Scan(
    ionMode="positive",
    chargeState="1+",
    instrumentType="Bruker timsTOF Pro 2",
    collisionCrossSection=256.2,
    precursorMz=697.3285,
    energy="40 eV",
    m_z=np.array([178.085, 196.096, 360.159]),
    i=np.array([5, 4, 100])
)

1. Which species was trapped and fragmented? [2M+Na]+
2. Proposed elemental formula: C18H24FNO4
3. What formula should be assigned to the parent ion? C36H48F2N2NaO8+
4. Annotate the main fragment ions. 360.159 C18H24FNNaO4+; 196.096 C10H14NO3+; 178.085 C8H13NNaO2+
5. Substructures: carboxylic acid, amide, benzene ring, aryl fluoride
6. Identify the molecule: 3-{2-[(2-fluorophenyl)methyl]-N-[(oxolan-2-yl)methyl]propanamido}propanoic acid
7. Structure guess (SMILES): CC(Cc1ccccc1F)C(=O)N(CCC(=O)O)CC1CCCO1
